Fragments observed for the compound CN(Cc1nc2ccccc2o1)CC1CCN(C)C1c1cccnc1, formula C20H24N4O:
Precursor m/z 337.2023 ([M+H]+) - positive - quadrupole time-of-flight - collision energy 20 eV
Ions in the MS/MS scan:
strong: 175.088 [C10H11N2O+], 337.203 [C20H25N4O+] | medium: 132.045 [C8H6NO+], 175.124 [C11H15N2+] | weak: 161.108 [C10H13N2+], 177.101, 218.166 [C13H20N3+]
Collision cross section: 178.8
